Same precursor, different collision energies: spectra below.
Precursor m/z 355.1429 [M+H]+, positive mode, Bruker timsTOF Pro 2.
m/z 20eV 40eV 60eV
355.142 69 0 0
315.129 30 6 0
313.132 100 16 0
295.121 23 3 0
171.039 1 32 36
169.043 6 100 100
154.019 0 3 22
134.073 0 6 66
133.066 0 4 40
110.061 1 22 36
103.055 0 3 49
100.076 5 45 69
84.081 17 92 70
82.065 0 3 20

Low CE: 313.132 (C15H22ClN2O3+) most intense. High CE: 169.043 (C9H10ClO+) most intense.
Question: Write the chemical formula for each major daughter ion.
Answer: 313.132 C15H22ClN2O3+; 295.121 C15H20ClN2O2+; 169.043 C9H10ClO+; 154.019 C8H7ClO+; 133.066 C9H9O+; 110.061 C6H8NO+; 103.055 C8H7+; 100.076 C5H10NO+
Question: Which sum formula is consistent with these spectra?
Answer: C17H23ClN2O4
Question: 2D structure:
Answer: COc1ccc(CCNC(=O)C2(O)CCCN(C(C)=O)C2)c(Cl)c1
Question: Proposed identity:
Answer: 1-acetyl-N-[2-(2-chloro-4-methoxyphenyl)ethyl]-3-hydroxypiperidine-3-carboxamide
